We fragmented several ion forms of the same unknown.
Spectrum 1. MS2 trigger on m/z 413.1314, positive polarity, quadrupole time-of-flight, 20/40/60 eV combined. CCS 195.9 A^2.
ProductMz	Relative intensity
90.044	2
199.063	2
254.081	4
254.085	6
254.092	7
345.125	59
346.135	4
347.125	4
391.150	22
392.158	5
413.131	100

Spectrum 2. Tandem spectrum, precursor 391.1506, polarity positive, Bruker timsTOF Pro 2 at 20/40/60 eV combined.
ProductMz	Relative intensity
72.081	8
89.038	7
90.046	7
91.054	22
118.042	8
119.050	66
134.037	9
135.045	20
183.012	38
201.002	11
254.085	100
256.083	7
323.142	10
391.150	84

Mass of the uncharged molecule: 390.1422 from 413.1314 as [M+Na]+, 390.1433 from 391.1506 as [M+H]+.
Top-ranked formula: C17H24F2N2O4S. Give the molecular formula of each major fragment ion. from the [M+H]+ precursor, 323.142 C16H23N2O3S+; 119.050 C8H7O+; 118.042 C8H6O+; 91.054 C7H7+; 72.081 C4H10N+. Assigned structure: CCN(CC)S(=O)(=O)c1ccc(C)c(C(=O)N2CCC(OC(F)F)C2)c1. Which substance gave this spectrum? 3-[(3S)-3-(difluoromethoxy)pyrrolidine-1-carbonyl]-N,N-diethyl-4-methylbenzene-1-sulfonamide.
